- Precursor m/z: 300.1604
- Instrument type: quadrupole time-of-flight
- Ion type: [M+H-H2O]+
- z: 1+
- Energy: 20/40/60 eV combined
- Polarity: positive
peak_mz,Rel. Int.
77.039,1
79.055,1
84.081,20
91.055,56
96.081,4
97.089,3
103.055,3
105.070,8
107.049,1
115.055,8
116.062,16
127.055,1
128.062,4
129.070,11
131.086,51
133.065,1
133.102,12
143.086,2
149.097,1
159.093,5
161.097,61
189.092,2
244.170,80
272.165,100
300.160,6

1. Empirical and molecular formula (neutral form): C18H23NO4
2. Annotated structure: O=C(O)CC1CN(C(=O)C2(Cc3ccccc3)CCC2)CCO1
